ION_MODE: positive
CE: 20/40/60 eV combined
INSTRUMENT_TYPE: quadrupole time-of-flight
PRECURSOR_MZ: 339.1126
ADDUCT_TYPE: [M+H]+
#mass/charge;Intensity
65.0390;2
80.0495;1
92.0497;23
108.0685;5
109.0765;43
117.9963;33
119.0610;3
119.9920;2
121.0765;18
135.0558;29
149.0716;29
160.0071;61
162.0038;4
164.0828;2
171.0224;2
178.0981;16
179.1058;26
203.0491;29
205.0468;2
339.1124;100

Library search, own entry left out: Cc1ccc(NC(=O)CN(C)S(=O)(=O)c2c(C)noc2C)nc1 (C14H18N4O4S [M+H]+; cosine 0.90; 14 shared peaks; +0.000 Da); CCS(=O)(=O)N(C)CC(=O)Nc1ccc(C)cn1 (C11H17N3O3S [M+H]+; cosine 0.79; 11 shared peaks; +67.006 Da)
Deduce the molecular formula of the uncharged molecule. C14H18N4O4S
What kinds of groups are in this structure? amide, sulfonamide, pyridine
In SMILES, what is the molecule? Cc1cccc(NC(=O)CN(C)S(=O)(=O)c2c(C)noc2C)n1
